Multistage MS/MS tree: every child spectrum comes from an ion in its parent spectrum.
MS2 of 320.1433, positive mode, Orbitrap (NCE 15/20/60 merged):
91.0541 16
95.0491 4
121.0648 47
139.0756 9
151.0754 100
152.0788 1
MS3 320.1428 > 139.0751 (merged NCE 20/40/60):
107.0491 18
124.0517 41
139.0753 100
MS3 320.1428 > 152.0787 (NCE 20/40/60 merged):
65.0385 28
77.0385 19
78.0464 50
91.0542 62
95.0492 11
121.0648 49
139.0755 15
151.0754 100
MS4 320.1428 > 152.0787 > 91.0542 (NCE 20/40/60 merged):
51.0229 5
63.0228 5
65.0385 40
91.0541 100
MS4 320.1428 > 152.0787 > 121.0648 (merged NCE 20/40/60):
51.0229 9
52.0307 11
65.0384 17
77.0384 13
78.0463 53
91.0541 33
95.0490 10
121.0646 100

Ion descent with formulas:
C16H22N3O2S+ -(C8H11N3S)-> C8H11O2+
1. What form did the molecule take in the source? [M+H]+
2. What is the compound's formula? C16H21N3O2S
3. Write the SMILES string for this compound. COc1ccc(CNCCCSc2ncccn2)c(OC)c1
4. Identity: N-(2,4-dimethoxybenzyl)-N-[3-(2-pyrimidinylsulfanyl)propyl]amine
